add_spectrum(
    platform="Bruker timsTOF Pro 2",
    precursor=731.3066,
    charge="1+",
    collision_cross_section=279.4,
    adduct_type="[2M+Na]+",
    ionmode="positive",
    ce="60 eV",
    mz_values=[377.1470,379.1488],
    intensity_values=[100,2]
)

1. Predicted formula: C20H22N2O4
